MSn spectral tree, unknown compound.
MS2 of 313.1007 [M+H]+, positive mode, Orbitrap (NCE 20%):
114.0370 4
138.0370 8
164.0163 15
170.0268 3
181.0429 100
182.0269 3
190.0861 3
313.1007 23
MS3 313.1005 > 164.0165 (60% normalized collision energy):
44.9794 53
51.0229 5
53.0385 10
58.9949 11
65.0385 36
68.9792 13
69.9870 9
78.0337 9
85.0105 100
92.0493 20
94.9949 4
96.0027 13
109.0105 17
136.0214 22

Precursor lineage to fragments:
C17H17N2O2S+ -(C9H11NO)-> C8H6NOS+
FORMULA	C17H16N2O2S
SMILES	c1cc(CC(=O)Nc2cc(-c3ccc(C)s3)no2)ccc1C
NAME	2-(4-METHYLPHENYL)-N-[3-(5-METHYLTHIOPHEN-2-YL)-1,2-OXAZOL-5-YL]ACETAMIDE
